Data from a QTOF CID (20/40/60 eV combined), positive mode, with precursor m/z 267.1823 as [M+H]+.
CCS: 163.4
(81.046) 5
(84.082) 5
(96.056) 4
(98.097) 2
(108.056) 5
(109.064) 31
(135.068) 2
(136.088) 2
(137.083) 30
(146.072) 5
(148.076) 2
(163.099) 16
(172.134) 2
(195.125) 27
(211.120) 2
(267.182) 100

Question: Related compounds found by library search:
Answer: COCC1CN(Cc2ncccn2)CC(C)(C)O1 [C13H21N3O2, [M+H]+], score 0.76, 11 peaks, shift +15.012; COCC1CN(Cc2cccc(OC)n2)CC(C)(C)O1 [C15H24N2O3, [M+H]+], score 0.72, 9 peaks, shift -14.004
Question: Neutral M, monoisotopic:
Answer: 266.1743
Question: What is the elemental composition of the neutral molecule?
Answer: C13H22N4O2
Question: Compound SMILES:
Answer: COCC1CN(Cc2nccc(N)n2)CC(C)(C)O1
